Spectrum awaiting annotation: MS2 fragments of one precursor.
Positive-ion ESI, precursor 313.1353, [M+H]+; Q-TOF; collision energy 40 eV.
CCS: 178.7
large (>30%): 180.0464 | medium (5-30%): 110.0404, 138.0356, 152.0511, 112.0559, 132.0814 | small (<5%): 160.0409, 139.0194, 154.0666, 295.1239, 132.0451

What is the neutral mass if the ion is [M+H]+? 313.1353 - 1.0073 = 312.1280 Da.
Mass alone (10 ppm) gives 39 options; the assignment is C18H17FN2O2, error +2.0 ppm, RDBE 11.
Reading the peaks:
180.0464 C9H7FNO2+, loss of C9H11N
160.0409 C9H6NO2+, loss of C9H12FN
152.0511 C8H7FNO+, loss of C10H11NO
138.0356 C7H5FNO+, loss of C11H13NO
112.0559 C6H7FN+, loss of C12H11NO2
110.0404 C6H5FN+, loss of C12H13NO2
Identified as c1(NC(C)=O)cc(C(=O)Nc2ccc3c(c2)CCC3)ccc1F (molecular formula C18H17FN2O2).
